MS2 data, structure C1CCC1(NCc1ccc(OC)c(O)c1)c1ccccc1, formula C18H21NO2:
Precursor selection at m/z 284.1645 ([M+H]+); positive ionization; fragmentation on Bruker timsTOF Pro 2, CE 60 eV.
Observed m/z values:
65.0397 6 C5H5+
77.0394 43 C6H5+
91.0548 100 C7H7+
94.0415 54 C6H6O+
103.0549 94 C8H7+
115.0569 8 C9H7+
116.0621 14 C9H8+
122.0377 57 C7H6O2+
137.0600 33 C8H9O2+
CCS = 251.4
